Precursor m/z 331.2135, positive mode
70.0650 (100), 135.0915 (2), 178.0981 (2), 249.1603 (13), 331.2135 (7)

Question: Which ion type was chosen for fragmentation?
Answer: [M+H]+
Question: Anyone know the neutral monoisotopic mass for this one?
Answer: 330.2056
Question: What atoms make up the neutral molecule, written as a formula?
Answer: C18H26N4O2
Question: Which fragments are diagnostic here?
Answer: 70.0650 = pyrrolinium (proline/pyrrolidine immonium)
Question: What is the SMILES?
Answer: Cn1cc(C2CCCN2C(=O)NC2C3CCOC3C23CCC3)cn1
Question: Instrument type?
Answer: Orbitrap ID-X, MSn scans merged into one pseudo-MS2
Question: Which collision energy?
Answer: stepped or merged NCE 15/20/30/40/60
